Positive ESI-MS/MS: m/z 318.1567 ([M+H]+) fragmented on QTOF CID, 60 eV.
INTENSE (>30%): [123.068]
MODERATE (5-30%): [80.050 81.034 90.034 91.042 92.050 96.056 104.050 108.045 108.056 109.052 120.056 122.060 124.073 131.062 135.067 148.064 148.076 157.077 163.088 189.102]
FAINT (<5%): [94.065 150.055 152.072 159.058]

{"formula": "C15H19N5O3", "smiles": "COc1cc(C(=O)N2CC(OC)CC2c2ncn[nH]2)cc(C)n1"}
